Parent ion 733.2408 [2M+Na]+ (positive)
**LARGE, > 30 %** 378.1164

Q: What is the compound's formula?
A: C15H16F3N5O2
Q: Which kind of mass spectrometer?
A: Bruker timsTOF Pro 2
Q: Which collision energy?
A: 60 eV
Q: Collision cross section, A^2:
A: 239.2
